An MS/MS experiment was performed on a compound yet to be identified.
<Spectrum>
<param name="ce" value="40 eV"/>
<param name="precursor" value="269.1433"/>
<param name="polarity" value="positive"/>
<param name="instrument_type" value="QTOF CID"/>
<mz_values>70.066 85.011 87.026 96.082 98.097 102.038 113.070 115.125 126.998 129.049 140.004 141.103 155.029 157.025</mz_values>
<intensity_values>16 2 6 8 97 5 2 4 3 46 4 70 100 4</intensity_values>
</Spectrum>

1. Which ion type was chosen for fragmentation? [M+H]+
2. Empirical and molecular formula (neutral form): C12H20N4OS
3. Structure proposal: CCc1cnc(NC(=O)NC2CCN(C)CC2)s1
4. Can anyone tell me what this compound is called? 3-(5-ethyl-1,3-thiazol-2-yl)-1-(1-methylpiperidin-4-yl)urea
